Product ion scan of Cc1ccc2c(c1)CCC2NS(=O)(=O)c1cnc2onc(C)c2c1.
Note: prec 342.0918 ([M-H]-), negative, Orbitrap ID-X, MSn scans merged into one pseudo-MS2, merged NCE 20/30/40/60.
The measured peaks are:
Product m/z	RelativeIntensity
41.9984	36
63.9620	17
89.0145	11
118.0172	99
119.0250	17
133.0407	16
144.0815	35
170.9869	10
181.9787	22
197.0022	9
212.0132	44
342.0911	100
